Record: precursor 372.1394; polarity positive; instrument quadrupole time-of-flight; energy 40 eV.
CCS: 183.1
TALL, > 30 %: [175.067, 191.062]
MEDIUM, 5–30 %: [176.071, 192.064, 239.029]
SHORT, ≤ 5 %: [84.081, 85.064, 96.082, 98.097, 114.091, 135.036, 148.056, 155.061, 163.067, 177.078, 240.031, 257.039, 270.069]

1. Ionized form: [M+H]+
2. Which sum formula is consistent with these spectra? C16H22FN3O4S
3. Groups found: alcohol; sulfonamide; benzene ring; pyrazole; aryl fluoride
4. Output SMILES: Cc1cnn(-c2ccc(S(=O)(=O)N(C)CC(C)(CO)CO)cc2F)c1
5. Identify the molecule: 2-methyl-2-{[N-methyl-3-fluoro-4-(4-methyl-1H-pyrazol-1-yl)benzenesulfonamido]methyl}propane-1,3-diol
